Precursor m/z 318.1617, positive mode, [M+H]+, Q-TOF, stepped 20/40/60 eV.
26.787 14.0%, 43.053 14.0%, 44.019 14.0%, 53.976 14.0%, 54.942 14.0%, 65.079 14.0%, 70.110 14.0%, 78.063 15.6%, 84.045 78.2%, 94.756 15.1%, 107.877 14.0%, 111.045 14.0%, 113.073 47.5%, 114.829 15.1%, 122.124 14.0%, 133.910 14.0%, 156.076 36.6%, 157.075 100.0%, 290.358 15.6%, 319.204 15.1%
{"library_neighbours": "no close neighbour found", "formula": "C17H20FN3O2", "smiles": "Cc1cc(CNC(=O)NC2(c3ccc(F)cc3)CCCC2)on1"}
